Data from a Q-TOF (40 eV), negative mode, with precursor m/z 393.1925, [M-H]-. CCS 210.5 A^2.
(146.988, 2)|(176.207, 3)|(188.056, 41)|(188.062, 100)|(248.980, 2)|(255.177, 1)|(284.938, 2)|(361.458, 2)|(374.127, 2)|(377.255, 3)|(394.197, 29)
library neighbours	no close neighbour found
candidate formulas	C20H28F2N4S (-1.3 ppm), C22H26N4O3 (-1.8 ppm), C14H31ClN8OS (-8.2 ppm); 72 CHNOPSFCl formulas within 10 ppm
formula	C22H26N4O3
smiles	CCn1c(=O)[nH]c2cc(C(=O)NCC(Cc3ccccc3)N(C)C)ccc2c1=O
